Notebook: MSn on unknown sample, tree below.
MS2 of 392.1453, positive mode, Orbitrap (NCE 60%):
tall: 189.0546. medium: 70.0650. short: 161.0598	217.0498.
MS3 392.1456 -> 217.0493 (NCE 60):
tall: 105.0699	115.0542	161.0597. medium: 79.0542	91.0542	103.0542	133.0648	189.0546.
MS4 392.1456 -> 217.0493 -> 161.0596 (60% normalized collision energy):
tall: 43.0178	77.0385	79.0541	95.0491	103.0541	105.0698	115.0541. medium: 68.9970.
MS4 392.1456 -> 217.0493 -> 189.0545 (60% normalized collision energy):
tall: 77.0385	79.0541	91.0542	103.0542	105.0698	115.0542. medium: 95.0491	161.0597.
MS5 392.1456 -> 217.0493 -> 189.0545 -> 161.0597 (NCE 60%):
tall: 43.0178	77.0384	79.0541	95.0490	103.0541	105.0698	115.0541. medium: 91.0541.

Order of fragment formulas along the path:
C18H22N3O7+ -(C6H13N3O3)-> C12H9O4+ -(C2O2)-> C10H9O2+
C18H22N3O7+ -(C6H13N3O3)-> C12H9O4+ -(CO)-> C11H9O3+ -(CO)-> C10H9O2+
Question: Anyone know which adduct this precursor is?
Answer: [M+H]+
Question: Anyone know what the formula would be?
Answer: C18H21N3O7
Question: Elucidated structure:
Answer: Cc1c(CC(=O)NC(CCCNC(N)=O)C(=O)O)c(=O)oc2cc(O)ccc12
Question: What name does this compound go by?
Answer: EiM07-20341
